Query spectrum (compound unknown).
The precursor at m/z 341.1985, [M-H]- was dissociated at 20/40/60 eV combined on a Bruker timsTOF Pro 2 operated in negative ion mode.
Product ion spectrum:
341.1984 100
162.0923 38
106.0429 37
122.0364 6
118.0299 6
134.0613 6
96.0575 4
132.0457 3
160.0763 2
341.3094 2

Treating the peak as [M-H]- leaves a neutral of 341.1985 + 1.0073 = 342.2058 Da.
Accurate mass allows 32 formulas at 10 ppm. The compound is C19H26N4O2 (+0.6 ppm, 9 rings plus double bonds).
Top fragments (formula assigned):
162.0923 C10H12NO-, loss of C9H13N3O
134.0613 C8H8NO-, loss of C11H17N3O
122.0364 C5H4N3O-, loss of C14H21NO
118.0299 C7H4NO-, loss of C12H21N3O
106.0429 C5H4N3-, loss of C14H21NO2
Likely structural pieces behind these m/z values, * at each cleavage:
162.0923 *N(Cc1cccc(O)c1)C1CC1
122.0364 *C(=O)Nc1cc(C)nn1*
118.0299 *N(*)Cc1cccc(O)c1
Final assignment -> 3-(1-tert-butyl-3-methyl-1H-pyrazol-5-yl)-1-cyclopropyl-1-[(3-hydroxyphenyl)methyl]urea, C19H26N4O2, Cc1cc(NC(=O)N(Cc2cccc(O)c2)C2CC2)n(C(C)(C)C)n1
